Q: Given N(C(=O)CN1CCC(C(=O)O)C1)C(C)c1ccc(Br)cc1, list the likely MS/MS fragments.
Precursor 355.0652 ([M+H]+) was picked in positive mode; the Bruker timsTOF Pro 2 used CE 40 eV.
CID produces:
182.981:51[C8H8Br+] 128.071:100[C6H10NO2+] 110.060:9[C6H8NO+] 104.062:43[C8H8+] 103.055:3[C8H7+] 78.047:2[C6H6+]
